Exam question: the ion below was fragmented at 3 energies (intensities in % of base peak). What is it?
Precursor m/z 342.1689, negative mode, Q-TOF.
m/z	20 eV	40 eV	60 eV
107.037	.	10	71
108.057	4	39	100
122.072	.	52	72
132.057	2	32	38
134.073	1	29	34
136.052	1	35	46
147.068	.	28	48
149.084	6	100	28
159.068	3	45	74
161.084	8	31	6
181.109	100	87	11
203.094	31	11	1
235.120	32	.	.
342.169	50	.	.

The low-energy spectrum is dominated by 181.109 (C8H13N4O-), the high-energy spectrum by 108.057 (C5H6N3-).
How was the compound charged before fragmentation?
[M-H]-
Can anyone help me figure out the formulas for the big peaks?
235.120 C11H15N4O2-, 203.094 C10H11N4O-, 181.109 C8H13N4O-, 161.084 C8H9N4-, 159.068 C8H7N4-, 149.084 C7H9N4-, 147.068 C7H7N4-, 136.052 C6H6N3O-
Which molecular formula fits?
C16H21N7O2
Top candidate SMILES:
COC1CC(c2nc(C)n[nH]2)N(Cc2cc(-c3cnn(C)c3)no2)C1
